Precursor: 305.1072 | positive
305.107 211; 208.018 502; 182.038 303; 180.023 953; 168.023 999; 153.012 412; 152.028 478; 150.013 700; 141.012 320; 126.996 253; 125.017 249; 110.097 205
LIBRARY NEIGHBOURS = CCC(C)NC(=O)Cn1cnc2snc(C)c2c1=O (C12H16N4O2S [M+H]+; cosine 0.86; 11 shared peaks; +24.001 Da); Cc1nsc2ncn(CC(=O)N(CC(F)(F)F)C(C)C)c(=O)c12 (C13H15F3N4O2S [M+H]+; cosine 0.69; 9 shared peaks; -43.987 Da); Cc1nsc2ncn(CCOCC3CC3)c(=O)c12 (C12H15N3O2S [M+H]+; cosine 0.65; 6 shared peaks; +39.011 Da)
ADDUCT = [M+H]+
FORMULA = C14H16N4O2S
PRECURSOR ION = C14H17N4O2S+
FRAGMENTS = 180.023 C7H6N3OS+, 168.023 C6H6N3OS+, 150.013 C6H4N3S+
RDBE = 9
SMILES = C=CCN(CC=C)C(=O)Cn1cnc2snc(C)c2c1=O
INSTRUMENT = Bruker timsTOF Pro 2
COLLISION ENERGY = 40 eV
CCS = 172.0
